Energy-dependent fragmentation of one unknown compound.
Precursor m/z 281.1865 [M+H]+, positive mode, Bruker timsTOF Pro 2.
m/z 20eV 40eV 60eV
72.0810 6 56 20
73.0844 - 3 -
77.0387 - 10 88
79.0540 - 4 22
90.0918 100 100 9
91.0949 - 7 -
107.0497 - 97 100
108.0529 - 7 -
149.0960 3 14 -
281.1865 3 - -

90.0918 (C4H12NO+) is most intense at low collision energy but is overtaken by 107.0497 (C7H7O+) at high collision energy.
FRAGMENTS: 149.0960 C10H13O+; 107.0497 C7H7O+; 90.0918 C4H12NO+; 79.0540 C6H7+; 77.0387 C6H5+; 72.0810 C4H10N+
FORMULA: C15H24N2O3
SMILES: CC(C)Oc1cccc(CNC(=O)N(C)C(C)CO)c1
